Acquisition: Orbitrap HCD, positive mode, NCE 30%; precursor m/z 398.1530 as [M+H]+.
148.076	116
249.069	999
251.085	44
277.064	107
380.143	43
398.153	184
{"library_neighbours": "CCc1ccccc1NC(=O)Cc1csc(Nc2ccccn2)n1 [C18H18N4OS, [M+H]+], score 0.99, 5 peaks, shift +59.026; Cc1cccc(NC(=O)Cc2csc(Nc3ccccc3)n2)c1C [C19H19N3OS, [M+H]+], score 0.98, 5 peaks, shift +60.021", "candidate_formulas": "C21H23N3O3S (-0.7 ppm), C19H17F2N7O (-1.4 ppm), C29H19NO (-2.4 ppm), C16H23F4N3O2S (+2.5 ppm); 62 CHNOPSFCl formulas within 5 ppm", "formula": "C21H23N3O3S", "smiles": "COc1ccc(OC)c(Nc2nc(CC(=O)Nc3cccc(C)c3C)cs2)c1"}
